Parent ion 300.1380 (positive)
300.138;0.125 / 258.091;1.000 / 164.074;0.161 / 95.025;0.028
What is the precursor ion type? [M+H]+
Candidate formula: C13H21N3O3S
Give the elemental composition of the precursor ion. C13H22N3O3S+
Losses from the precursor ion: C3H6 (propene) to 258.091
Structure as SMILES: CC(C)n1nccc1C(=O)N1CCC(CS(C)(=O)=O)C1
Which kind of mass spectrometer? Bruker timsTOF Pro 2
CE: 20 eV
CCS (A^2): 164.1
